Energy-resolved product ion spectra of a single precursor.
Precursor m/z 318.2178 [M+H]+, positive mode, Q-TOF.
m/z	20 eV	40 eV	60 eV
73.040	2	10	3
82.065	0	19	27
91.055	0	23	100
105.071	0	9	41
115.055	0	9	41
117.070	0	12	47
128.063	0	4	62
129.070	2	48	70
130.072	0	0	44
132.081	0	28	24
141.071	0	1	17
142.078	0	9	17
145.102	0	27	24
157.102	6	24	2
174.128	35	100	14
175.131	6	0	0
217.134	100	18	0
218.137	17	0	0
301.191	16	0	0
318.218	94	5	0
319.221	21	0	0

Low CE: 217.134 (C13H17N2O+) most intense. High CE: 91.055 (C7H7+) most intense.
- Note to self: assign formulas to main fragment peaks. 301.191 C18H25N2O2+, 217.134 C13H17N2O+, 174.128 C12H16N+, 157.102 C12H13+, 145.102 C11H13+, 142.078 C11H10+, 141.071 C11H9+, 132.081 C9H10N+
- What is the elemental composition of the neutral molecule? C18H27N3O2
- Structure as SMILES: CC1COCC1NC(=O)N1CCC(CN)(c2ccccc2)CC1
